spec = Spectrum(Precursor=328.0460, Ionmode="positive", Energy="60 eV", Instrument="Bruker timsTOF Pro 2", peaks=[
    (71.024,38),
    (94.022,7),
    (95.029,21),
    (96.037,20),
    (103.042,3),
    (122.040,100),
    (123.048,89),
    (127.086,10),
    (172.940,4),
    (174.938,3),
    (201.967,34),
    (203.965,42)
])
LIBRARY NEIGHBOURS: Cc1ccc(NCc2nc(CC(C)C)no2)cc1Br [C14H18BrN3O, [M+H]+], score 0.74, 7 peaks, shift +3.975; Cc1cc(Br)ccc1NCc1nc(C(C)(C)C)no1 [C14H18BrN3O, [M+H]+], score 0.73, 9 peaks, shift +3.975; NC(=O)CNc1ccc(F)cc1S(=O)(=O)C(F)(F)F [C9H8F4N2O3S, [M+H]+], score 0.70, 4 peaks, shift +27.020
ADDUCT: [M+H]+
FORMULA: C13H15BrFN3O
PRECURSOR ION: C13H16BrFN3O+
FRAGMENTS: 123.048 C7H6FN+; 122.040 C7H5FN+; 71.024 C2H3N2O+
SMILES: c1(F)cc(Br)cc(NCc2nnc(C(C)(C)C)o2)c1
